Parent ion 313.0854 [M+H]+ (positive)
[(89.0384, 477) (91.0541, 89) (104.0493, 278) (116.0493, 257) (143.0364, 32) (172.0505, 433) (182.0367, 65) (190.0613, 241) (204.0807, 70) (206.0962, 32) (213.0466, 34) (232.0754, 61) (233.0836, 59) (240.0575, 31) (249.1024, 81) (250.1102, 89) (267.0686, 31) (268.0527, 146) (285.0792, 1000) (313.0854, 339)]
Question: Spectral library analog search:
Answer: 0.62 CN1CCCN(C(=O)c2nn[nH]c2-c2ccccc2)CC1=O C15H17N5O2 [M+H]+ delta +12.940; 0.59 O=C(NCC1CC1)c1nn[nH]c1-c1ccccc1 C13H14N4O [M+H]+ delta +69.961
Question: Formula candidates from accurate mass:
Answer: C19H14F2S (-1.0 ppm), C16H13ClN4O (+1.1 ppm), C13H14ClFN4O2 (-2.6 ppm); 34 CHNOPSFCl formulas within 5 ppm
Question: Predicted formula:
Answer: C16H13ClN4O
Question: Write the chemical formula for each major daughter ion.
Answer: 172.0505 C9H6N3O+, 116.0493 C8H6N+, 104.0493 C7H6N+, 91.0541 C7H7+, 89.0384 C7H5+
Question: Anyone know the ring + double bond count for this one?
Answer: 12
Question: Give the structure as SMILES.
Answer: Cc1ccc(NC(=O)c2n[nH]nc2-c2ccccc2)cc1Cl
Question: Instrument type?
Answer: Orbitrap ID-X
Question: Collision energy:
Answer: merged NCE 15/20/60
